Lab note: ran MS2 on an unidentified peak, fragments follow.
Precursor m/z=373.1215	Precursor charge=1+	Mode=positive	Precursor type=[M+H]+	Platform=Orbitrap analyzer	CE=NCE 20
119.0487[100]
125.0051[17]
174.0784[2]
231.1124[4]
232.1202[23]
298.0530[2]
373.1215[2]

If [M+H]+ is correct, the neutral compound is 373.1215 - 1.0073 = 372.1142 Da.
Mass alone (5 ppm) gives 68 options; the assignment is C19H20N2O4S, error -0.4 ppm, RDBE 11.
The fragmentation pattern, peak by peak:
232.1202 C13H16N2O2+, loss of C6H5O2S
231.1124 C13H15N2O2+, loss of C6H6O2S
125.0051 C6H5OS+, loss of C13H16N2O3
Give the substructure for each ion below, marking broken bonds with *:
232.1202 *c1nc(-c2ccccc2C)oc1NCCOC
231.1124 *c1nc(-c2ccccc2C)oc1NCCOC
Formula C19H20N2O4S - structure COCCNc1oc(-c2ccccc2C)nc1S(=O)(=O)c1ccccc1.
